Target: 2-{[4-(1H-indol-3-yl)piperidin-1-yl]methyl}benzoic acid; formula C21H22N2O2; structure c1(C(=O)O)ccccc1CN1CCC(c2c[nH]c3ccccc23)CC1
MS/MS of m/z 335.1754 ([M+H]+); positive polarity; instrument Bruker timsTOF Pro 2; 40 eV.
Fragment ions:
135.045 100
146.061 19
218.118 13
156.081 11
84.082 8
79.055 5
119.050 5
133.029 4
335.176 4
184.113 3
144.081 3
77.039 3
82.066 2
129.070 2
